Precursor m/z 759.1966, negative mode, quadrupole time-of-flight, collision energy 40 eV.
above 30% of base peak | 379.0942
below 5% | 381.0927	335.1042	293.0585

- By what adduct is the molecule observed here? [2M-H]-
- Best-fit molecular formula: C15H19F3N2O4S
